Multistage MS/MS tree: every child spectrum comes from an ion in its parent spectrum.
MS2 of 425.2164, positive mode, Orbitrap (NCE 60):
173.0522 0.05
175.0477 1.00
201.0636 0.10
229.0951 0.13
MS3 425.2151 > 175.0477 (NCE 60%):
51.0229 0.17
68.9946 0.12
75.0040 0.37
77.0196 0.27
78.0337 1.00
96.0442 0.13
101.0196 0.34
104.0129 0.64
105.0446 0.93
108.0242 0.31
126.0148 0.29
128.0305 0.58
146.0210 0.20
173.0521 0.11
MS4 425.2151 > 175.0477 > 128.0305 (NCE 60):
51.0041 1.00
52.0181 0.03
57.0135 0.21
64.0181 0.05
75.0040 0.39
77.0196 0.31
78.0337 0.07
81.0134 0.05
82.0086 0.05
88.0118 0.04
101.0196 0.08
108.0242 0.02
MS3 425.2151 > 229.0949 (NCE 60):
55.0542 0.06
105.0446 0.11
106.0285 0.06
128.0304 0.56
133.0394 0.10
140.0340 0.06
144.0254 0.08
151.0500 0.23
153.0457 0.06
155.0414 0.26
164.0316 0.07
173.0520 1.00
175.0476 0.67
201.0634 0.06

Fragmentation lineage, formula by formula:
C21H28F3N4O2+ -(C14H22N2O2)-> C7H6F3N2+ -(CH2FN)-> C6H4F2N+
C21H28F3N4O2+ -(C10H16N2O2)-> C11H12F3N2+
ADDUCT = [M+H]+
FORMULA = C21H27F3N4O2
SMILES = CC(=O)N1CCN(CC#CCOC2CCN(c3cccc(C(F)(F)F)n3)CC2)CC1
